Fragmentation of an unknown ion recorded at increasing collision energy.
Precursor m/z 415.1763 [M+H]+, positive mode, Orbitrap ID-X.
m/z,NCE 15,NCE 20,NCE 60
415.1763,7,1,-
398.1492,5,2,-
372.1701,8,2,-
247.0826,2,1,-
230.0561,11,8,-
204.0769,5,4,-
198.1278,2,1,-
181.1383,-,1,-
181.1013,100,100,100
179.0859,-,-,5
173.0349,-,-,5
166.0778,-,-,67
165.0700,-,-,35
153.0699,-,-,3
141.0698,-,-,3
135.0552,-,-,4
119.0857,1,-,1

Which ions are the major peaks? 230.0561 C11H8N3O3+, 181.1013 C14H13+, 166.0778 C13H10+, 165.0700 C13H9+. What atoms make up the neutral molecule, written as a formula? C24H22N4O3. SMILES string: C1(=O)CNC(=O)N1c1cccc(NC(=O)NCc2cccc(-c3ccc(C)cc3)c2)c1.
